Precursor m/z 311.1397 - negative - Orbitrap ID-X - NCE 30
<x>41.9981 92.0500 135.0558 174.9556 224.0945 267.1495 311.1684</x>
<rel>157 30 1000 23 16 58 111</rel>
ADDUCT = [M-H]-
CANDIDATE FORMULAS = C14H24F3O2P (+1.2 ppm), C18H20N2O3 (-1.3 ppm), C9H22FN6O3P (-1.7 ppm), C12H26Cl2N4O (-4.5 ppm); 19 CHNOPSFCl formulas within 5 ppm
FORMULA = C18H20N2O3
FRAGMENTS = 267.1495 C17H19N2O-, 135.0558 C7H7N2O-, 41.9981 CNO-
NEUTRAL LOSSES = CO2 (carbon dioxide) to 267.1495
SMILES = Cc1ncc(C(=O)O)cc1C(=O)NCc1ccc(C(C)C)cc1
